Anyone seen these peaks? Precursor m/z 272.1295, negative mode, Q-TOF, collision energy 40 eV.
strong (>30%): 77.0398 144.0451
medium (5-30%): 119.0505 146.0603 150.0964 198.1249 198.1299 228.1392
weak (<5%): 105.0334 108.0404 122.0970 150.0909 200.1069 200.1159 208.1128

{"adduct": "[M-H]-", "formula": "C16H19NO3", "groups": "carboxylic acid, amide, benzene ring, pyrrolidine", "smiles": "O=C(O)C1CC2CCCCC2N1C(=O)c1ccccc1"}
